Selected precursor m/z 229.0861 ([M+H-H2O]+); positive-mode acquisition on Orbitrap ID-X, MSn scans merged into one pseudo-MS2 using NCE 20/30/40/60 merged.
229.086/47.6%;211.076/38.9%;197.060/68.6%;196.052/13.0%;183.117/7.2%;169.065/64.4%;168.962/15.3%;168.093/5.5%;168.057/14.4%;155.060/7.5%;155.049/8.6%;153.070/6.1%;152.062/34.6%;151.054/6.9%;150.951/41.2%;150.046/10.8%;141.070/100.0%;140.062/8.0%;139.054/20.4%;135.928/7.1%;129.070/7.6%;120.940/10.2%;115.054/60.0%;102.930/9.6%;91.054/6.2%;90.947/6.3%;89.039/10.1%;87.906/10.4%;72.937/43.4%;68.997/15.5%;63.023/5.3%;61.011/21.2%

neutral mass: 246.0892
candidate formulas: C14H14O4 (+0.7 ppm), C7H14N6O2S (-2.1 ppm), C15H10N4 (-4.7 ppm); 10 CHNOPSFCl formulas within 5 ppm
formula: C14H14O4
rdbe: 8
smiles: COC1=CC(=O)OC(C=Cc2ccccc2)C1O
